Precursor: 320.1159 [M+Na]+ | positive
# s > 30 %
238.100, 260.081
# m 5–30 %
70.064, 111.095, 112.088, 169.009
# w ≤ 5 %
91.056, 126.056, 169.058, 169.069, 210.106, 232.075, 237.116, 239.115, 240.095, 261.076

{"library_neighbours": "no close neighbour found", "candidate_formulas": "C20H15N3 (+0.3 ppm), C12H19N5O2S (+2.5 ppm), C14H20ClN3O2 (+7.7 ppm), C15H21FNO2P (-9.1 ppm); 27 CHNOPSFCl formulas within 10 ppm", "formula": "C12H19N5O2S", "smiles": "CC(Sc1nnc(C(C)C)n1C1CC1)C(=O)NC(N)=O", "instrument": "Bruker timsTOF Pro 2", "collision_energy": "20/40/60 eV combined", "ccs": "173.1"}
